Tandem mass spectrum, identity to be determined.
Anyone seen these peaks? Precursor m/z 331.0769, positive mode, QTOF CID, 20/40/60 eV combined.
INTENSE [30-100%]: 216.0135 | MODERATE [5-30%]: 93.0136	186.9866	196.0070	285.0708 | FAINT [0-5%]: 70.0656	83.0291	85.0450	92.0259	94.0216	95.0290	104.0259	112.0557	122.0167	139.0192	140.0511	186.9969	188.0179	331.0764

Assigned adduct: [M+H]+. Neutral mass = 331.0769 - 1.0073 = 330.0696 Da.
The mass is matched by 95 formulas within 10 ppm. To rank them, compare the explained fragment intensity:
C14H11FN6OS -0.9 ppm, 100%
C12H13F2N4O3P +0.9 ppm, 100%
C13H15FN2O5S +3.2 ppm, 100%
C11H12F2N6O2S -4.3 ppm, 100%
The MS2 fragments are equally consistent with C13H15FN2O5S and with C14H11FN6OS; C13H15FN2O5S is the formula (+3.2 ppm, RDBE 7).
Peak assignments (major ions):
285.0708 C12H14FN2O3S+, loss of formic acid (or H2O + CO) (CH2O2)
216.0135 C8H7FNO3S+, loss of C5H9NO2
186.9866 C7H4FO3S+, loss of C6H12N2O2
122.0167 C7H3FO+, loss of C6H13N2O4S
95.0290 C6H4F+, loss of C7H12N2O5S
93.0136 C6H2F+, loss of C7H14N2O5S
Portions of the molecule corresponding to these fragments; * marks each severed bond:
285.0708 *C1CCCN1C(=O)c1ccc(F)c(S(=O)(=O)NC)c1
216.0135 *C(=O)c1ccc(F)c(S(=O)(=O)NC)c1
186.9866 *C(=O)c1ccc(F)c(S(*)(=O)=O)c1
122.0167 *C(=O)c1ccc(F)c(*)c1
Record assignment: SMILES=CNS(=O)(=O)c1cc(C(=O)N2CCCC2C(=O)O)ccc1F; formula=C13H15FN2O5S
